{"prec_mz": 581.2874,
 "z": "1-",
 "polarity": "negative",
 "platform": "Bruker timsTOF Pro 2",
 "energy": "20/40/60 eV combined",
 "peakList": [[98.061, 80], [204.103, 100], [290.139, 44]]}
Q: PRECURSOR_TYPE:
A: [2M-H]-
Q: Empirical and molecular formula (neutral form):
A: C16H21NO4
Q: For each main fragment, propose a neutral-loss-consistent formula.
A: 290.139 C16H20NO4-, 204.103 C12H14NO2-, 98.061 C5H8NO-
Q: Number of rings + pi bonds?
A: 7
Q: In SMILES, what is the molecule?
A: CC1CC1C(=O)NCc1ccc(OCCCC(=O)O)cc1
